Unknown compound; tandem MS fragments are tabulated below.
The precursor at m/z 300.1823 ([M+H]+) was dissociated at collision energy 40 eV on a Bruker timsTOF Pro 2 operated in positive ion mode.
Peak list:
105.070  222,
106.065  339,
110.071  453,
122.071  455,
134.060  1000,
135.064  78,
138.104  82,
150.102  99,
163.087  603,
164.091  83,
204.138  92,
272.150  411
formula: C16H21N5O
groups: amide; pyridine
smiles: CCc1cnccc1C(=O)NCc1nnc(C2CCC2)n1C
